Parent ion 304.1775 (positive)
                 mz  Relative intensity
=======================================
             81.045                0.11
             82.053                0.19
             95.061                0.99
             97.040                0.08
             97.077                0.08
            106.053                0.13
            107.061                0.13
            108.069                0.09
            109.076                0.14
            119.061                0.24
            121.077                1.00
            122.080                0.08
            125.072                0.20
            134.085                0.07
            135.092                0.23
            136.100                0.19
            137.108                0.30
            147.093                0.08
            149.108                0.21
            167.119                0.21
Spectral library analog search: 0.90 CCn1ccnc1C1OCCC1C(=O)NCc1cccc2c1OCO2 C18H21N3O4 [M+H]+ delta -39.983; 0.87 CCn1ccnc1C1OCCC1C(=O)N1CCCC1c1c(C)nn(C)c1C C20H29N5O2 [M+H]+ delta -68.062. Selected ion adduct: [M+H]+. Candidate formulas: C15H21N5O2 (+2.3 ppm), C13H26N3O3P (-3.1 ppm), C14H26ClN3O2 (-3.7 ppm), C14H25NO6 (+6.7 ppm); 14 CHNOPSFCl formulas within 10 ppm. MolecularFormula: C15H21N5O2. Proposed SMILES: CCn1ccnc1C1OCCC1C(=O)NC(C)c1cn[nH]c1. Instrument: Bruker timsTOF Pro 2. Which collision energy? 60 eV. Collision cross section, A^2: 175.1.
